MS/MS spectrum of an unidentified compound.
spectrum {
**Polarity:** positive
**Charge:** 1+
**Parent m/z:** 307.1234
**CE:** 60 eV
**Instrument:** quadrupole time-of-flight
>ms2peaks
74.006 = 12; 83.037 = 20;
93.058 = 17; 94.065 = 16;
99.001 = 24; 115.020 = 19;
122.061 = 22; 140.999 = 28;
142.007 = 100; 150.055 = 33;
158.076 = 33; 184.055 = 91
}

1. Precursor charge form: [M+H]+
2. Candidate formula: C14H18N4O2S
3. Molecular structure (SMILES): CC(C)Cc1nnc(NC(=O)c2coc(CC3CC3)n2)s1
4. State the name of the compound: 2-(cyclopropylmethyl)-N-[5-(2-methylpropyl)-1,3,4-thiadiazol-2-yl]-1,3-oxazole-4-carboxamide
